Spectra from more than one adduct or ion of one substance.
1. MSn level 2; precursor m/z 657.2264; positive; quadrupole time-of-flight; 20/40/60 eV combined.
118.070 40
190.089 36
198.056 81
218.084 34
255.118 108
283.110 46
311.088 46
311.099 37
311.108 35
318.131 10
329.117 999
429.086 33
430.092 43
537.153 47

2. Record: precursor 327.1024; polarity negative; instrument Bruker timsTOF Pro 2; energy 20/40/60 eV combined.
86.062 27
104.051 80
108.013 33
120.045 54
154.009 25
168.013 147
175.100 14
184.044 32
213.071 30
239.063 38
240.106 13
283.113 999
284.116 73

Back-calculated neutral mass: 328.1096 from 657.2264 as [2M+H]+, 328.1097 from 327.1024 as [M-H]-.
{"formula": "C14H20N2O5S", "fragments": "from the [2M+H]+ precursor, 329.117 C14H21N2O5S+; 283.110 C13H19N2O3S+", "smiles": "CCNS(=O)(=O)c1ccc(CNC(=O)C(C)(C)C(=O)O)cc1"}
